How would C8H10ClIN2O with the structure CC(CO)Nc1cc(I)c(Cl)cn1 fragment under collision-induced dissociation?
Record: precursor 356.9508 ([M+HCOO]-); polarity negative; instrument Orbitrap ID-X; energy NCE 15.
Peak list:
44.998:100 | 126.905:6 | 310.945:90
